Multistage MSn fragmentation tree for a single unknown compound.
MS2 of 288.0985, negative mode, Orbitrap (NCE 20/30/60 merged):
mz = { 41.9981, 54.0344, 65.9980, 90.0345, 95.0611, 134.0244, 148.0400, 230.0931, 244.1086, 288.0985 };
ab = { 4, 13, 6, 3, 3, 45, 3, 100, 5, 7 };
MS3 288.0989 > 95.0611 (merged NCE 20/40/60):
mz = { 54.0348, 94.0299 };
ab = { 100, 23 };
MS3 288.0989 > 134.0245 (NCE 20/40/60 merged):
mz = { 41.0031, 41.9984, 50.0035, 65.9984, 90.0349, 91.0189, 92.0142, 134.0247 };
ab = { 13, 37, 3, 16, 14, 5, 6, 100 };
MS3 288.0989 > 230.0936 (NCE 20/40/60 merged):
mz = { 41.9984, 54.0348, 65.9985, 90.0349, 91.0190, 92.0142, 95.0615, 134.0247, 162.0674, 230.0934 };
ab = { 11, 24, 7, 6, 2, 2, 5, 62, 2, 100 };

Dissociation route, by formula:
C14H14N3O4- -(C9H7NO4)-> C5H7N2-
C14H14N3O4- -(C7H10N2O2)-> C7H4NO2-
C14H14N3O4- -(C2H2O2)-> C12H12N3O2-
1. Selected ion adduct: [M-H]-
2. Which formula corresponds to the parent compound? C14H15N3O4
3. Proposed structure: O=C(Nc1cccc(OCC(=O)O)c1)c1cc(C)nn1C
